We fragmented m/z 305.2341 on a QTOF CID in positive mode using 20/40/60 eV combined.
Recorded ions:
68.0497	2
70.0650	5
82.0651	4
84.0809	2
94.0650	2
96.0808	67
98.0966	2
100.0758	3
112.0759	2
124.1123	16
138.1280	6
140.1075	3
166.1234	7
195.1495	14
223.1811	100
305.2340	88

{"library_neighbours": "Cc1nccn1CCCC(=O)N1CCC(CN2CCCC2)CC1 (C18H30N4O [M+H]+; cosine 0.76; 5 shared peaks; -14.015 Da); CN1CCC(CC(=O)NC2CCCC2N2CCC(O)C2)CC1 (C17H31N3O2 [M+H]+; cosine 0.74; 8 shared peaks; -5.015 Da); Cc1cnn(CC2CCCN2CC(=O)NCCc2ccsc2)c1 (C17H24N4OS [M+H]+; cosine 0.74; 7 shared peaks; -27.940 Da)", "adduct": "[M+H]+", "formula": "C17H28N4O", "smiles": "Cc1nccn1CCCN1CCCC(N2CCCCC2=O)C1"}
